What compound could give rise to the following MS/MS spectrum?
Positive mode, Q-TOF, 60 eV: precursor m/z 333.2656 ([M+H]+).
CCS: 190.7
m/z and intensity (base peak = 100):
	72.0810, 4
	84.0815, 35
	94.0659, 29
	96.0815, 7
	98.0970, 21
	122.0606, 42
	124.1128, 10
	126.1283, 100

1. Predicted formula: C19H32N4O
2. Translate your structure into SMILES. CCCN1CCC(N2CCN(Cc3nc(C)ccc3O)CC2)CC1
